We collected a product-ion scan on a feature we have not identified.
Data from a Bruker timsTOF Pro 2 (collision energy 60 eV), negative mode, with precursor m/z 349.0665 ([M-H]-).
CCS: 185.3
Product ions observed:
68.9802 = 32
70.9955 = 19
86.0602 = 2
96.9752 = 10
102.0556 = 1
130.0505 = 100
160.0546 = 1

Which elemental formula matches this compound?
C16H15FN2O4S
Suggested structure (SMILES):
c1ccc(F)cc1-c1nc(CC(=O)N2CCOCC2C(=O)O)cs1
What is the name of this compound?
4-{2-[2-(3-fluorophenyl)-1,3-thiazol-4-yl]acetyl}morpholine-3-carboxylic acid
